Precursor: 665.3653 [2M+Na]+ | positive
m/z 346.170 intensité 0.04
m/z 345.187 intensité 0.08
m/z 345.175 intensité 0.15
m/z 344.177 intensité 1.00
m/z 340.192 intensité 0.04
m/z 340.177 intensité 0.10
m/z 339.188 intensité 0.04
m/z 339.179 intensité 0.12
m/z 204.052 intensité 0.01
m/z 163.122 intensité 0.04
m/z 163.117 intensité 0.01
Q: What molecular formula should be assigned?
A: C17H27N3OS
Q: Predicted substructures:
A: tertiary amine; urea; pyrrolidine; thiophene
Q: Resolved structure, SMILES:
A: Cc1ccc(CC(C)NC(=O)N2CCC(N3CCCC3)C2)s1
Q: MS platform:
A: Bruker timsTOF Pro 2
Q: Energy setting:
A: 20/40/60 eV combined
Q: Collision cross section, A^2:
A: 257.0
